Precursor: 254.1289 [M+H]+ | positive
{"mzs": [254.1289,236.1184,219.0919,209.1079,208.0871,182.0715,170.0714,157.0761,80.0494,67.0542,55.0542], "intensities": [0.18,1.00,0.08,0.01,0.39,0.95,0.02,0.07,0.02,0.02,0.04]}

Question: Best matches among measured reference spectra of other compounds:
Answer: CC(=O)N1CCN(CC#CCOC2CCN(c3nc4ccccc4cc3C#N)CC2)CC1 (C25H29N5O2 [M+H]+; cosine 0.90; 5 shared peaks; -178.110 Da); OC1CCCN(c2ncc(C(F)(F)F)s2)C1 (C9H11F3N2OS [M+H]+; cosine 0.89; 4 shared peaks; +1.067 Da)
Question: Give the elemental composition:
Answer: C15H15N3O
Question: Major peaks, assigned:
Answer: 236.1184 C15H14N3+; 219.0919 C15H11N2+; 208.0871 C13H10N3+; 182.0715 C11H8N3+; 157.0761 C10H9N2+; 55.0542 C4H7+
Question: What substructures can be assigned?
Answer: alcohol, nitrile, benzene ring, pyridine, piperidine
Question: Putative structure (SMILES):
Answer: N#Cc1cc2ccccc2nc1N1CCC(O)CC1
Question: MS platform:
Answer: Orbitrap ID-X
Question: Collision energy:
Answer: NCE 30%
